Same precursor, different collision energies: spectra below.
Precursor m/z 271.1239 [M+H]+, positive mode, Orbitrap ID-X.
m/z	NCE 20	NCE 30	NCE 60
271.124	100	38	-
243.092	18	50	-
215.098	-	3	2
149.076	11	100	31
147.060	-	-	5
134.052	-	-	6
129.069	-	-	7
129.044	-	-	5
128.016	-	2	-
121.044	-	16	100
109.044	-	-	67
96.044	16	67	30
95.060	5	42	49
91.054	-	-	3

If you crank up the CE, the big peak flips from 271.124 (C16H16FN2O+) to 121.044 (C8H6F+).
- Top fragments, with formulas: 243.092 C14H12FN2O+; 149.076 C10H10F+; 121.044 C8H6F+; 109.044 C7H6F+; 96.044 C5H6NO+; 95.060 C5H7N2+
- Which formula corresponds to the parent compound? C16H15FN2O
- Best-matching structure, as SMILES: O=C(Nc1ccncc1)C1(c2ccc(F)cc2)CCC1
- Name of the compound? 1-(4-fluorophenyl)-N-(pyridin-4-yl)cyclobutane-1-carboxamide
